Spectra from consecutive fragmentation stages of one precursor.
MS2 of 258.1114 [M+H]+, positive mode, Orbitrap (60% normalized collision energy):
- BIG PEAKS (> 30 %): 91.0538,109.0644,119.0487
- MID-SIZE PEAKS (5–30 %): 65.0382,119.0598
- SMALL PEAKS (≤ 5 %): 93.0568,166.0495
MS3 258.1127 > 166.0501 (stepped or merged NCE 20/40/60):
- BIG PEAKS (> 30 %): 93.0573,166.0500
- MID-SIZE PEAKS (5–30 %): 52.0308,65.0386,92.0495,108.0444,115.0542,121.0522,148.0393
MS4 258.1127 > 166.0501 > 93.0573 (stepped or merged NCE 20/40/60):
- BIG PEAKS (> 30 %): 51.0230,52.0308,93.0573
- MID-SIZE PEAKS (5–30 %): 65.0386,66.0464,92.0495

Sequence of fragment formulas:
C15H16NO3+ -(C7H8)-> C8H8NO3+ -(C2HO3)-> C6H7N+
Q: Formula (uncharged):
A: C15H15NO3
Q: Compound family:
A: Carbonyl compounds
Q: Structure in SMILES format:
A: Cc1ccc(C(=O)c2ccc(CC(=O)O)n2C)cc1
Q: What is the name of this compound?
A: tolmetin
